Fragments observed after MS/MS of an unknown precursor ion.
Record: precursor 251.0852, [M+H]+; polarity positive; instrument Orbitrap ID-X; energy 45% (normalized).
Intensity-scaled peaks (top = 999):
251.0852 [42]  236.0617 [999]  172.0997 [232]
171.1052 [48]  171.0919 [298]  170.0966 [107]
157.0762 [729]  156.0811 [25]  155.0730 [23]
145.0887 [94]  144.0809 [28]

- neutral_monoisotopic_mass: 250.0776
- Precursor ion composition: C12H15N2O2S+
- Proposed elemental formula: C12H14N2O2S
- List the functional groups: aniline nitrogen, sulfonamide, benzene ring
- In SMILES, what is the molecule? CN(C)c1cccc2c(S(N)(=O)=O)cccc12
- Which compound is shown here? Dansylamide
